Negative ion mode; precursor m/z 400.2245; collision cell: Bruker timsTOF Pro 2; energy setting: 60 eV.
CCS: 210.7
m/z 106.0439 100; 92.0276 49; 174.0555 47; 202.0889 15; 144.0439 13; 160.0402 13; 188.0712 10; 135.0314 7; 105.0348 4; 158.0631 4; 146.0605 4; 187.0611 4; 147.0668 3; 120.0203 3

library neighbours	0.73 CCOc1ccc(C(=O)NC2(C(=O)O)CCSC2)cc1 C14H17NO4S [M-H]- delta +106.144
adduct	[M-H]-
candidate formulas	C13H33FN7O4P (+0.5 ppm), C22H31N3O4 (+0.8 ppm), C19H32FN3O5 (-2.1 ppm), C21H36ClNO4 (-3.8 ppm), C18H37ClFNO5 (-6.6 ppm); 58 CHNOPSFCl formulas within 10 ppm
formula	C22H31N3O4
groups	amide; benzene ring; piperidine
smiles	C1CC(CC(N)=O)(NC(=O)c2ccc(OCC(=O)N3C(C)CCCC3C)cc2)C1
